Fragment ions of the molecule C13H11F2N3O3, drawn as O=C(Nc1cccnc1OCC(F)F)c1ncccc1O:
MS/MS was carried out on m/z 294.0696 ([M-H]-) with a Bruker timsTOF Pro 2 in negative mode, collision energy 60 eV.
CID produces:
78.0349|41 / 91.0301|4 / 94.0293|17 / 108.0330|93 / 109.0420|8 / 117.0458|3 / 118.0416|6 / 119.0257|100 / 133.0418|8 / 135.0211|79 / 142.0416|4 / 145.0285|3 / 156.0578|7 / 184.0518|12 / 208.0527|3 / 212.0451|3
